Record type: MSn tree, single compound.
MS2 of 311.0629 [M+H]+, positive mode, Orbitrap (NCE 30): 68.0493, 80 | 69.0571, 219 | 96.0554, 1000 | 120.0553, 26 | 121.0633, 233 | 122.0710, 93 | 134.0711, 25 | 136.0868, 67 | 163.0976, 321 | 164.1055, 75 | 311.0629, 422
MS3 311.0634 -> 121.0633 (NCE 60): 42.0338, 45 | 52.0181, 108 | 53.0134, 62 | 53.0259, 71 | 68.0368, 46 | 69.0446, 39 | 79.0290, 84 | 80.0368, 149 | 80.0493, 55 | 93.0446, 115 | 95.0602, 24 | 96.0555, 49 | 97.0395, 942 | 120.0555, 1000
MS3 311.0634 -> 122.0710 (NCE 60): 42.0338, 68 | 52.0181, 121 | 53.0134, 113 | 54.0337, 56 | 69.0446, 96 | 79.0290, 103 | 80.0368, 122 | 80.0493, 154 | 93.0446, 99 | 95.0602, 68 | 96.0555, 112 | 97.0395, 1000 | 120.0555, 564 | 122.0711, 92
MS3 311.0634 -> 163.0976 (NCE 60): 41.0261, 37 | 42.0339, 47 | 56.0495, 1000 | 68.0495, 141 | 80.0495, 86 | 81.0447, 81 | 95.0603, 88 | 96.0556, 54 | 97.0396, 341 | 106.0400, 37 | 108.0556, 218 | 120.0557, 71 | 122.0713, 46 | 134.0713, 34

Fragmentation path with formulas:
C12H15N4O2S2+ -(C6H8NO2S2)-> C6H7N3+
C12H15N4O2S2+ -(C6H7NO2S2)-> C6H8N3+
C12H15N4O2S2+ -(C4H4O2S2)-> C8H11N4+
1. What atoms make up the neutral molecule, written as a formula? C12H14N4O2S2
2. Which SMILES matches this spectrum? O=S(=O)(c1cccs1)N1CCN(c2ncccn2)CC1
